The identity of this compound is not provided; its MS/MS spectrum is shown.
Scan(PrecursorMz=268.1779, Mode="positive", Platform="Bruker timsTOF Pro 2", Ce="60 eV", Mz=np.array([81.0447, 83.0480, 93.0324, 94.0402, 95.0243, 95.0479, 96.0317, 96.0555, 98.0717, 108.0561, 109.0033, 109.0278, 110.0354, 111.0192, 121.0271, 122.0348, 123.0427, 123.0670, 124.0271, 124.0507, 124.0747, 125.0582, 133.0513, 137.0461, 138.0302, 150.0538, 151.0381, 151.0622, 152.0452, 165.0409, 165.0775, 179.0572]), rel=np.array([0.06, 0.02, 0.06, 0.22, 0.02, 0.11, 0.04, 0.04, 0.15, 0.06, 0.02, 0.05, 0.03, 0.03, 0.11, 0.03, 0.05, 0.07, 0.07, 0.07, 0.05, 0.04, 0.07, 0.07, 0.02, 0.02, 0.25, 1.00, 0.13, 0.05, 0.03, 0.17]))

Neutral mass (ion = [M+H]+): 268.1779 - 1.0073 = 267.1706 Da.
Formula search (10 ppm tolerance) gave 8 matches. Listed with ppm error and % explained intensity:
C9H22FN5O3 -0.2 ppm, 2%
C10H26N3O3P -2.1 ppm, 9%
C12H21N5O2 +4.1 ppm, 91%
C7H22ClN9 +7.3 ppm, 49%
C7H19F2N9 -9.4 ppm, 7%
Scoring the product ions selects C12H21N5O2 (mass error +4.1 ppm, RDBE 5).
Interpretation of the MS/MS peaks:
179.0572 C7H7N4O2+, loss of C5H15N
151.0622 C6H7N4O+, loss of C6H15NO
151.0381 C6H5N3O2+, loss of C6H17N2
98.0717 C4H8N3+, loss of C8H14N2O2
94.0402 C4H4N3+, loss of C8H18N2O2
Observed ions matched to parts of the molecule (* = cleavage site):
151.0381 *C(=O)Nc1c(*)ncnc1OC
Output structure CCN(CC)C(=O)Nc1c(OC)ncnc1N(C)C, formula C12H21N5O2.
